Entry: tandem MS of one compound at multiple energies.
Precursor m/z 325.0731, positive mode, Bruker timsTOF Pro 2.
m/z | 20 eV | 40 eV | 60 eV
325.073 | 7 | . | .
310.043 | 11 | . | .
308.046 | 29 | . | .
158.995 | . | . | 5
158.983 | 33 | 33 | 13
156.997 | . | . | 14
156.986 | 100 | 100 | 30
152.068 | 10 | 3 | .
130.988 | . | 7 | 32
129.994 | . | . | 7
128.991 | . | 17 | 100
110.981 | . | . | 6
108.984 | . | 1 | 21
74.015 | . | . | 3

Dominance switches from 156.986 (C7H3ClFO+) to 128.991 (C6H3ClF+) across the collision energy range.
Selected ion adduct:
[M+H]+
Determine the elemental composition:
C13H13ClF4N2O
Annotated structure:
NC1CCC(C(F)(F)F)N(C(=O)c2cccc(F)c2Cl)C1
